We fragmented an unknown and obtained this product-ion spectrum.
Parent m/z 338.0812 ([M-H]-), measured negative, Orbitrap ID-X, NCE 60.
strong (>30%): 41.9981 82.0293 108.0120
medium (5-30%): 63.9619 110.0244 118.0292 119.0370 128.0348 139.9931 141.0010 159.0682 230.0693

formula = C14H17N3O5S
smiles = CN(C)S(=O)(=O)c1ccc(C(=O)NC2CCC(=O)NC2=O)cc1
